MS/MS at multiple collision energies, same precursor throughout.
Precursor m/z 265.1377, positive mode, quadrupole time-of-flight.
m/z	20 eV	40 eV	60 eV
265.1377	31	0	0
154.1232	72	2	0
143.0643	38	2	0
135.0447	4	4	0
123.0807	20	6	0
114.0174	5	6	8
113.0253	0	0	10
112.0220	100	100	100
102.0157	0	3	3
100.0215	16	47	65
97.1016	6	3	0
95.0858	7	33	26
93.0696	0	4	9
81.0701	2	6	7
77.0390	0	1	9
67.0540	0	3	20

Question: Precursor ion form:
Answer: [M+H-H2O]+
Question: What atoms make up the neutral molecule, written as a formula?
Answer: C14H22N2O2S
Question: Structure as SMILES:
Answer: CN(CCc1nccs1)C(=O)CC1(O)CCCCC1
